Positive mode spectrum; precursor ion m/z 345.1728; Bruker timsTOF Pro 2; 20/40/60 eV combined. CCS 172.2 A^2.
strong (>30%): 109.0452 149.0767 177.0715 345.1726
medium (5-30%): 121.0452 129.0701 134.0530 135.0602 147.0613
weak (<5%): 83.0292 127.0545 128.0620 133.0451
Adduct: [M+H]+
Formula: C18H21FN4O2
Smiles: O=C(N1CCCC(c2nc(=O)[nH][nH]2)C1)C1(Cc2ccccc2F)CC1
